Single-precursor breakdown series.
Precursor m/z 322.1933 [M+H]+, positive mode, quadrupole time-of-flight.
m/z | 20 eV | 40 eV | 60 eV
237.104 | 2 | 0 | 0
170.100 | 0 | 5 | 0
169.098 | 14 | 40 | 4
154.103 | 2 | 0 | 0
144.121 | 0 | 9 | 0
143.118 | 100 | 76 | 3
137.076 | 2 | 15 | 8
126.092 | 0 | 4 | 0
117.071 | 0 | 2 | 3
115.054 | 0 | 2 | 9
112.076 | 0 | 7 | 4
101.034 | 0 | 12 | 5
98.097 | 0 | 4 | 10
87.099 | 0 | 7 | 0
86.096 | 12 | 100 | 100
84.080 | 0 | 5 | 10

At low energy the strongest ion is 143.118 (C7H15N2O+), but at high energy 86.096 (C5H12N+) outgrows it.
1. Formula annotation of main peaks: 169.098 C8H13N2O2+; 143.118 C7H15N2O+; 137.076 C9H10F+; 101.034 C3H5N2O2+; 86.096 C5H12N+; 84.080 C5H10N+
2. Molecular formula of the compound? C17H24FN3O2
3. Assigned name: 3-[2-(4-fluoro-2-methylphenyl)ethyl]-1-[2-oxo-2-(piperidin-1-yl)ethyl]urea
4. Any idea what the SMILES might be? C1CCCCN1C(=O)CNC(=O)NCCc1ccc(F)cc1C
